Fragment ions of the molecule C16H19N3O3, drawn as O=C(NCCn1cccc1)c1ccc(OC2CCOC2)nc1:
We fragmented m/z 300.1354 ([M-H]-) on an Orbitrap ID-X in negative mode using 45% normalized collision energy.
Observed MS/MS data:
{"mz_values": [41.9981,66.0344,76.0187,94.0293,163.0508], "intensity_values": [35,1000,54,178,21], "assignment": ["CNO-","C4H4N-","C5H2N-","C5H4NO-","C8H7N2O2-"]}
